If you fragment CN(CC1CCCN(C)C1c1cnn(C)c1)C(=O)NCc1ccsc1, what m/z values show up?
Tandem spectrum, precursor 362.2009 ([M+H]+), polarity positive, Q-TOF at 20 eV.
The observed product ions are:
strong (>30%): 192.1502 362.2011
medium (5-30%): 110.0968 180.1503 223.1924
weak (<5%): 135.0920 183.0591 280.1478
Ion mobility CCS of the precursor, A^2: 184.1
